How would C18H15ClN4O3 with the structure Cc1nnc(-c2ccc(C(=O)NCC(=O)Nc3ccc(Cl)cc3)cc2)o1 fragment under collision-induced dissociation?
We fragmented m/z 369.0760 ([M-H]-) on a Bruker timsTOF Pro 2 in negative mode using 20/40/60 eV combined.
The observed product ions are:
102.0357, 15 C7H4N-
126.0119, 32 C6H5ClN-
141.0460, 32 C9H5N2-
159.0563, 19 C9H7N2O-
185.0354, 16 C10H5N2O2-
198.0681, 25 C11H8N3O-
242.0574, 67 C12H8N3O3-
369.0764, 100 C18H14ClN4O3-
Collision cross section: 196.1
